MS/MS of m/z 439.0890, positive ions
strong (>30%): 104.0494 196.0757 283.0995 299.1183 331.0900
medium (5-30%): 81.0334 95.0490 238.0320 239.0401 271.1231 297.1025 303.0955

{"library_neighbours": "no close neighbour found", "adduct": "[M+H]+", "formula": "C21H18N4O3S2", "fragments": "331.0900 C20H15N2OS+, 104.0494 C7H6N+", "groups": "sulfonamide; benzene ring; furan; thiophene; pyrazole", "smiles": "CS(=O)(=O)N1N=C(c2ccco2)CC1c1cn(-c2ccccc2)nc1-c1cccs1", "instrument": "Orbitrap ID-X", "collision_energy": "NCE 60%"}
